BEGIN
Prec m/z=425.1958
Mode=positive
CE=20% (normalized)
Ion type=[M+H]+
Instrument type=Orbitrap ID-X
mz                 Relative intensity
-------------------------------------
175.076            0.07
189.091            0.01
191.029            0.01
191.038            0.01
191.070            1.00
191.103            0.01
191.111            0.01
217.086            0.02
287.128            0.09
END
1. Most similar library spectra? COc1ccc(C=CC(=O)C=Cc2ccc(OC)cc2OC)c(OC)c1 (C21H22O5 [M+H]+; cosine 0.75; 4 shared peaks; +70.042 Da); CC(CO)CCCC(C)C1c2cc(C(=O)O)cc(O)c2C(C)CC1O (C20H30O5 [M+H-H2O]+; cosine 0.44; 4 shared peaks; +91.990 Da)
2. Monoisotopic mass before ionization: 424.1886
3. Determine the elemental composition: C25H28O6
4. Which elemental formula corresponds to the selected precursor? C25H29O6+
5. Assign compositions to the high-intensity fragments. 287.128 C17H19O4+; 191.070 C11H11O3+; 175.076 C11H11O2+
6. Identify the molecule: FLLL31
7. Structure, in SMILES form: C(C)(C)(C(=O)C=Cc1ccc(OC)c(OC)c1)C(=O)C=Cc1ccc(OC)c(OC)c1
